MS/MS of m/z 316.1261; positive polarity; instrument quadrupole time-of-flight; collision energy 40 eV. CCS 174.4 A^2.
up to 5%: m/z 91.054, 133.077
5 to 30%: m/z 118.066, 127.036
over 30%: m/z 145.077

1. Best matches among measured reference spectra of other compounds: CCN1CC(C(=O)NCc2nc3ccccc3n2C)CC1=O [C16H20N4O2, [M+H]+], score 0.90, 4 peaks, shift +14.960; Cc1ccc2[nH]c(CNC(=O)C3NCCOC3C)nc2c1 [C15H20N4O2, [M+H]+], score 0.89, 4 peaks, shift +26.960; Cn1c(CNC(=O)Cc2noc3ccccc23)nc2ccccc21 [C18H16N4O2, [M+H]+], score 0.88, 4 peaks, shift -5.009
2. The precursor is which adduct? [M+H]+
3. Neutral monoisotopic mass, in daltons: 315.1183
4. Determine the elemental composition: C17H15F2N3O
5. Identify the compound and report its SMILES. Cc1ccc2[nH]c(CNC(=O)Cc3c(F)cccc3F)nc2c1
